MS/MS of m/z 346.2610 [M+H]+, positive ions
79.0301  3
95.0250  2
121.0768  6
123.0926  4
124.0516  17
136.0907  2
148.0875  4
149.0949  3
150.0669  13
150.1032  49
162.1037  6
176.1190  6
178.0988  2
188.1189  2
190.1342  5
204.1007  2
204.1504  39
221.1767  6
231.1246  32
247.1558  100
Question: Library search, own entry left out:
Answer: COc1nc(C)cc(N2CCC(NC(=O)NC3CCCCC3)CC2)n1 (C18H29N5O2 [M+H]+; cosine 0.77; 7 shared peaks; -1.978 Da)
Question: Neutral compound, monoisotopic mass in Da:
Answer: 345.2529
Question: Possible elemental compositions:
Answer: C16H32FN5O2 (-0.8 ppm), C19H31N5O (+2.5 ppm), C18H36ClN3O (-2.8 ppm), C19H39NS2 (+3.9 ppm), C16H35N5OS (-7.3 ppm); 8 CHNOPSFCl formulas within 10 ppm
Question: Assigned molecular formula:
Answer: C19H31N5O
Question: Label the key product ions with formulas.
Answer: 247.1558 C13H19N4O+, 231.1246 C12H15N4O+, 221.1767 C12H21N4+, 204.1504 C12H18N3+, 176.1190 C10H14N3+, 162.1037 C9H12N3+, 150.1032 C8H12N3+, 121.0768 C7H9N2+
Question: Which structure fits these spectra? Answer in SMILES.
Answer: N1(c2ccnc(C(C)C)n2)CCC(NC(=O)NC2CCCCC2)CC1
Question: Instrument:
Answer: Bruker timsTOF Pro 2
Question: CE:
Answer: 60 eV
Question: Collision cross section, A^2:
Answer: 197.7
